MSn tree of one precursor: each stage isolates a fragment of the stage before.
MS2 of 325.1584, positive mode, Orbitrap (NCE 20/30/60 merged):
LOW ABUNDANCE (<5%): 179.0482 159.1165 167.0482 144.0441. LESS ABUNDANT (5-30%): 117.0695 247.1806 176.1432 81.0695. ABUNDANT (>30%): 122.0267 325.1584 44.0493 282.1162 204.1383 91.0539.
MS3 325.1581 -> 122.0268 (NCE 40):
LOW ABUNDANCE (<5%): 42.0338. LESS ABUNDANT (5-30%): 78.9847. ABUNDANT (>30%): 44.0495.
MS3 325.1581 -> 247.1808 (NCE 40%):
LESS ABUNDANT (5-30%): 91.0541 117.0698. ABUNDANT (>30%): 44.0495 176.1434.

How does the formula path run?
C16H25N2O3S+ -(C13H17NO)-> C3H8NO2S+
C16H25N2O3S+ -(CH2O2S)-> C15H23N2O+
adduct: [M+H]+
formula: C16H24N2O3S
smiles: CN(CC(=O)N1CCCCC(c2ccccc2)C1)S(C)(=O)=O
